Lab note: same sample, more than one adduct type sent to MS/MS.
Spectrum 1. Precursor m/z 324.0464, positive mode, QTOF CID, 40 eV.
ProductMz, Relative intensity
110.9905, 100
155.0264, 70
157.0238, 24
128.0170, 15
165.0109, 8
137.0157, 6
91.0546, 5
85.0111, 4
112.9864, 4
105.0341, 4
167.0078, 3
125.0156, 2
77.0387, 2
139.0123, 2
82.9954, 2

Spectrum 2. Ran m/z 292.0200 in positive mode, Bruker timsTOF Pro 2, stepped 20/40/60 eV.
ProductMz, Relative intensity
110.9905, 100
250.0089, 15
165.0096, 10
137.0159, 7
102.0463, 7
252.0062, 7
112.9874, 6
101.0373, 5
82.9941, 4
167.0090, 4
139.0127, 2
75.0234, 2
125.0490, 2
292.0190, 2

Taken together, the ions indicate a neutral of 323.0391 from 324.0464 as [M+H]+; 323.0389 from 292.0200 as [M+H-CH3OH]+.
{"formula": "C15H14ClNO3S", "fragments": "from the [M+H-CH3OH]+ precursor, 250.0089 C12H9ClNOS+; 165.0096 C9H6ClO+; 137.0159 C8H6Cl+; 110.9905 C5H3OS+; 102.0463 C8H6+", "smiles": "COC(=O)CC(NC(=O)c1cccs1)c1ccccc1Cl"}
